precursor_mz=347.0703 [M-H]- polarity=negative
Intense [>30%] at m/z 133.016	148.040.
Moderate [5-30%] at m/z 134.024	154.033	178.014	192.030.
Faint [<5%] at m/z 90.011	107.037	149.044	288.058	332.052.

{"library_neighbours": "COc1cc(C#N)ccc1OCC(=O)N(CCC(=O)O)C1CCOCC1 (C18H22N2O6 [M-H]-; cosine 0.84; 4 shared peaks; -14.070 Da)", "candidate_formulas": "C16H16N2O5S (-1.2 ppm), C11H17ClF4N4S (-6.6 ppm), C11H14ClFN6O4 (+7.7 ppm); 114 CHNOPSFCl formulas within 10 ppm", "formula": "C16H16N2O5S", "fragments": "192.030 C9H6NO4-; 178.014 C8H4NO4-; 154.033 C7H8NOS-; 148.040 C8H6NO2-; 134.024 C7H4NO2-", "rdbe": "10", "smiles": "COc1cc(C(=O)O)ccc1NC(=O)c1cnc(C2CCCO2)s1", "instrument": "Bruker timsTOF Pro 2", "collision_energy": "40 eV", "ccs": "184.8"}
